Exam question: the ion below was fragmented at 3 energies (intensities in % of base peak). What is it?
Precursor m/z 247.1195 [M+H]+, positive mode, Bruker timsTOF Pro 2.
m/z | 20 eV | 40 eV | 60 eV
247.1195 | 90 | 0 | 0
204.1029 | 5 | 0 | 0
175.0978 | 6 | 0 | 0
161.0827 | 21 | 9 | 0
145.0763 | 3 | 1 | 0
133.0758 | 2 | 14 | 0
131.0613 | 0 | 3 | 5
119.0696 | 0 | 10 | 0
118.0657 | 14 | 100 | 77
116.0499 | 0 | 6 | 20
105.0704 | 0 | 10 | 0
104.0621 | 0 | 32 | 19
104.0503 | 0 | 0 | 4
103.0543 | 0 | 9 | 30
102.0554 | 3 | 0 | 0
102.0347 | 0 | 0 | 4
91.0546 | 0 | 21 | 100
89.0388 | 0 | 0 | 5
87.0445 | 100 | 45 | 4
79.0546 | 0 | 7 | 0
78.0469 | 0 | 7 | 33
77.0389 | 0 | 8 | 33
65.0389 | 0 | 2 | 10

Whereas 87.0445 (C4H7O2+) is the most intense fragment under gentle conditions, 91.0546 (C7H7+) prevails under harsh ones.
Q: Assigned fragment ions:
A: 161.0827 C8H9N4+; 91.0546 C7H7+; 87.0445 C4H7O2+; 78.0469 C6H6+; 77.0389 C6H5+
Q: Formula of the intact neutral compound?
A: C12H14N4O2
Q: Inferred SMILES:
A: COC(=O)CCn1nnc(-c2ccc(C)cc2)n1
